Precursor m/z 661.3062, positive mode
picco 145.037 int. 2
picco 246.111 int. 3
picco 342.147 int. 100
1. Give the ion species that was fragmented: [2M+Na]+
2. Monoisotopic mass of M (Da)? 319.1584
3. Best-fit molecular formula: C18H22FNO3
4. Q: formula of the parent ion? C36H44F2N2NaO6+
5. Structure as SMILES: O=C(NCC1(CCO)CCCCC1)c1cc2cc(F)ccc2o1
6. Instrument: Bruker timsTOF Pro 2
7. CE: 60 eV
8. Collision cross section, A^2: 252.4
